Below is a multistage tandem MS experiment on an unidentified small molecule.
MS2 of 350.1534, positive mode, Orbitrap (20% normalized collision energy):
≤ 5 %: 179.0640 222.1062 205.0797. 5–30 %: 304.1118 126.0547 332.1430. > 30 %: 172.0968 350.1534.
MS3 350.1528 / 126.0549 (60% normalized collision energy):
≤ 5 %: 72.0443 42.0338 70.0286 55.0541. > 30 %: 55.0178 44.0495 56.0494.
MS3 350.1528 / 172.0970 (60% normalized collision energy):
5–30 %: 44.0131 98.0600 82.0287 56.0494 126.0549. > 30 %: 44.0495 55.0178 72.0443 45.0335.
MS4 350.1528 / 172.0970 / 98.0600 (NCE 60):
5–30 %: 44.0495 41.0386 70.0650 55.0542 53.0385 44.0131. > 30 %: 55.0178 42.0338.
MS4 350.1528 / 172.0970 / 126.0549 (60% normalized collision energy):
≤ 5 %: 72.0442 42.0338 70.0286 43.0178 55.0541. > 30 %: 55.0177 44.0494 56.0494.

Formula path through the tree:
C17H24N3O3S+, minus C11H16N2OS gives C6H8NO2+
C17H24N3O3S+, minus C9H10N2S gives C8H14NO3+, minus C3H6O2 gives C5H8NO+
C17H24N3O3S+, minus C9H10N2S gives C8H14NO3+, minus C2H6O gives C6H8NO2+
Question: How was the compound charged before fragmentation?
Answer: [M+H]+
Question: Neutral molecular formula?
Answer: C17H23N3O3S
Question: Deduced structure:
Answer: c1(C)c(-c2ccsc2)c(C)nn1CCNC(=O)CCC(=O)OCC
